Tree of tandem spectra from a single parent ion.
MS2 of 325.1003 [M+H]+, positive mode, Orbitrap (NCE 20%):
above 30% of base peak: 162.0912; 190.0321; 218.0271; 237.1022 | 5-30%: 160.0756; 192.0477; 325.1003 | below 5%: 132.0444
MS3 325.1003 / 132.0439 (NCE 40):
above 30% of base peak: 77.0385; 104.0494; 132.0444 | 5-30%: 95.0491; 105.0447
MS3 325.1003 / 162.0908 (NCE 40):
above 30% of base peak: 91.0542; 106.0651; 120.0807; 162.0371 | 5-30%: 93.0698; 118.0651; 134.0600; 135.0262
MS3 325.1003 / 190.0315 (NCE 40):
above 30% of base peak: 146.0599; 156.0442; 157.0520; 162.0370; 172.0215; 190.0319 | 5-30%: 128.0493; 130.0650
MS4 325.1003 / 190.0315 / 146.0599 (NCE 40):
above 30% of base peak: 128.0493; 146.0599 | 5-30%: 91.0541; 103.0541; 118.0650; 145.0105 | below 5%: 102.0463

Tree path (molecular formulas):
C18H17N2O2S+, minus C10H11NOS gives C8H6NO+
C18H17N2O2S+, minus C8H5NOS gives C10H12NO+
C18H17N2O2S+, minus C8H9NO gives C10H8NOS+, minus CS gives C9H8NO+
Identify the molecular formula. C18H16N2O2S. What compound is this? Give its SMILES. S1CCC(=O)N(c2ccc(C)cc2)C12C(=O)Nc1ccccc12.
